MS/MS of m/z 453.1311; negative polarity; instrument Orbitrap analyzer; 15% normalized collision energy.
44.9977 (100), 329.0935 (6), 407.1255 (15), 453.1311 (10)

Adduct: [M+HCOO]-
Candidate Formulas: C17H29ClF4S2 (-1.6 ppm), C21H25ClO6 (-2.6 ppm), C17H22Cl2N8 (-3.8 ppm), C16H28ClF3O4S (-4.9 ppm); 100 CHNOPSFCl formulas within 5 ppm
Formula: C21H25ClO6
Class: Organic oxygen compounds > Organooxygen compounds > Carbohydrates and carbohydrate conjugates
Name: Dapagliflozin
Smiles: CCOc1ccc(Cc2cc(C3OC(CO)C(O)C(O)C3O)ccc2Cl)cc1
